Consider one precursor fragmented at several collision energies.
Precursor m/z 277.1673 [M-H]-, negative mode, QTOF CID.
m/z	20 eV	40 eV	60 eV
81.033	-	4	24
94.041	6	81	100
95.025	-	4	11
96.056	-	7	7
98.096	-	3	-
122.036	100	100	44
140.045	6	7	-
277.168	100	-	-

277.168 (C14H21N4O2-) is most intense at low collision energy but is overtaken by 94.041 (C4H4N3-) at high collision energy.
Formula: C14H22N4O2
Smiles: CC1(C)CN(C(=O)CCc2nnc[nH]2)C2CCCC2O1
Name: 1-[(4aR,7aR)-2,2-dimethyl-octahydrocyclopenta[b][1,4]oxazin-4-yl]-3-(4H-1,2,4-triazol-3-yl)propan-1-one
